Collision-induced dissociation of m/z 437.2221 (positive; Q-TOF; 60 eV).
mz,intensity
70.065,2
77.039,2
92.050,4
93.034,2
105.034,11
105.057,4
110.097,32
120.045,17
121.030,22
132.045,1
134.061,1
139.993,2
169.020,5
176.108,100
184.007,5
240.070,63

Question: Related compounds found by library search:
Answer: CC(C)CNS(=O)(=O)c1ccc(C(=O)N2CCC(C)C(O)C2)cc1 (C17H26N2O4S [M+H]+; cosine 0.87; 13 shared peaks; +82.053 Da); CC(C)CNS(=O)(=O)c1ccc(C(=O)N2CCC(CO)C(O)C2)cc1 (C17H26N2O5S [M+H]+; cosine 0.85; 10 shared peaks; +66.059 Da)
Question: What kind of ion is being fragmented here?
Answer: [M+H]+
Question: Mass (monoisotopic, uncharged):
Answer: 436.2144
Question: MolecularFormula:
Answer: C21H32N4O4S
Question: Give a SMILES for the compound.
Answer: CC(C)CNS(=O)(=O)c1ccc(C(=O)N2CCC(N3CCCC3C(N)=O)CC2)cc1
